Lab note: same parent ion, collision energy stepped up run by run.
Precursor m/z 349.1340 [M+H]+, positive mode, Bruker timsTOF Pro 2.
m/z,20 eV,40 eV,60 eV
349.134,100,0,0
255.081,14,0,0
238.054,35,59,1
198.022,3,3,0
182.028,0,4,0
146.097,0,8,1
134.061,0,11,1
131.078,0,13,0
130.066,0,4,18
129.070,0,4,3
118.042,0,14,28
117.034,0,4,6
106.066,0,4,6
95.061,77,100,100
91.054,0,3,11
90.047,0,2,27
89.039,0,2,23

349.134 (C16H21N4O3S+) is most intense at low collision energy but is overtaken by 95.061 (C5H7N2+) at high collision energy.
formula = C16H20N4O3S
name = 5-(cyclopropylsulfamoyl)-N-[(1R)-1-(1H-imidazol-2-yl)ethyl]-2-methylbenzamide
smiles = Cc1ccc(S(=O)(=O)NC2CC2)cc1C(=O)NC(C)c1ncc[nH]1
